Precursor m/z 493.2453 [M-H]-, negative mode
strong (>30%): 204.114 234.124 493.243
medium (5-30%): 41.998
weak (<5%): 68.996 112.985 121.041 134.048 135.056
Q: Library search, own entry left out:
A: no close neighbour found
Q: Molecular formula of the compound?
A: C27H34N4O5
Q: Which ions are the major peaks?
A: 234.124 C12H16N3O2-; 204.114 C11H14N3O-; 135.056 C7H7N2O-; 121.041 C6H5N2O-; 41.998 CNO-
Q: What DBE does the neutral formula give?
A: 13
Q: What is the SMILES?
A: COc1ccc(C(=O)C2CCN(CC(=O)N(Cc3nc4c(c(=O)[nH]3)COCC4)CC3CC3)CC2)cc1
Q: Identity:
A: NVP-TNKS656
Q: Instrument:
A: Orbitrap ID-X, MSn scans merged into one pseudo-MS2
Q: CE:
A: NCE 20/40/45/60 merged
